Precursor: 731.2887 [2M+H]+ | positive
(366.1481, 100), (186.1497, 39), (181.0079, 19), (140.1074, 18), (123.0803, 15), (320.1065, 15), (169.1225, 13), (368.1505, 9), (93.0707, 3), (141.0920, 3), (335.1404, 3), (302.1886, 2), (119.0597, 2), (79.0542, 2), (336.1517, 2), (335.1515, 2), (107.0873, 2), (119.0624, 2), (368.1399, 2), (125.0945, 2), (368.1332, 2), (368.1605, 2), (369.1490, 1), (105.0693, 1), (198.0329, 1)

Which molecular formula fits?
C17H23N3O4S
Best-matching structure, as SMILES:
CCOC1CC(NS(=O)(=O)c2c[nH]c3ncccc23)C12CCOCC2
Compound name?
N-{3-ethoxy-7-oxaspiro[3.5]nonan-1-yl}-1H-pyrrolo[2,3-b]pyridine-3-sulfonamide
MS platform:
Bruker timsTOF Pro 2
Energy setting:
40 eV
CCS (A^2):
267.2
